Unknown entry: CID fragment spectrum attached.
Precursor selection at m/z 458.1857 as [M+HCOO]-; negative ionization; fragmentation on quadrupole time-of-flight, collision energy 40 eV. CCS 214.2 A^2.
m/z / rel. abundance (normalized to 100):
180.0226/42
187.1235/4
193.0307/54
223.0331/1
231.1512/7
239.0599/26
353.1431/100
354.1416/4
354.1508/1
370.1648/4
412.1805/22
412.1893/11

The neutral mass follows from [M+HCOO]- as 458.1857 - 44.9982 = 413.1875 Da.
Formula: C23H28ClN3O2, +1.2 ppm, RDBE 11 (one of 94 candidates at 10 ppm).
Candidate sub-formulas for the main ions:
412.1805 C23H27ClN3O2-, loss of formic acid from the adduct (CH2O2)
353.1431 C21H22ClN2O-, loss of C3H7NO3
239.0599 C11H12ClN2O2-, loss of C13H17NO2
231.1512 C14H19N2O-, loss of C10H10ClNO3
180.0226 C9H7ClNO-, loss of C15H22N2O3
Which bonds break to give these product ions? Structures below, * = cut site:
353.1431 *C(CC(=O)NCC(c1ccccc1)N1CCCC1)c1ccc(Cl)cc1
239.0599 *NC(=O)CC(NC(C)=O)c1ccc(Cl)cc1
231.1512 *CC(=O)NCC(c1ccccc1)N1CCCC1
180.0226 *C(NC(C)=O)c1ccc(Cl)cc1
Which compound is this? 3-(4-chlorophenyl)-3-acetamido-N-[2-phenyl-2-(pyrrolidin-1-yl)ethyl]propanamide, C23H28ClN3O2, SMILES CC(=O)NC(CC(=O)NCC(c1ccccc1)N1CCCC1)c1ccc(Cl)cc1.
FYI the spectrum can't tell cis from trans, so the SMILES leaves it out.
